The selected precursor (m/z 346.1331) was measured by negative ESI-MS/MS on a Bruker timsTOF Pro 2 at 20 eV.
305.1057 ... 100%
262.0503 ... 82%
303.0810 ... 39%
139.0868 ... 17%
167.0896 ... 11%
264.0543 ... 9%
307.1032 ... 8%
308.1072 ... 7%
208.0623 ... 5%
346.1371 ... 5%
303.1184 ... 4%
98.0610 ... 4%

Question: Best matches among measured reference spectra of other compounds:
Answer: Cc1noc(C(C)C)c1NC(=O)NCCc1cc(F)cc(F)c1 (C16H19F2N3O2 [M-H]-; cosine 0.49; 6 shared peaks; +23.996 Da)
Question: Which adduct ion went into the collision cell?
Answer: [M-H]-
Question: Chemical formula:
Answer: C18H22ClN3O2
Question: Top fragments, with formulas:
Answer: 303.0810 C15H14ClN3O2-, 98.0610 C5H8NO-
Question: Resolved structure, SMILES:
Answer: Cc1noc(C(C)C)c1NC(=O)NC1CC(c2ccc(Cl)cc2)C1
Question: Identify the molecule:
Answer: 1-[3-methyl-5-(propan-2-yl)-1,2-oxazol-4-yl]-3-[(1r,3r)-3-(4-chlorophenyl)cyclobutyl]urea
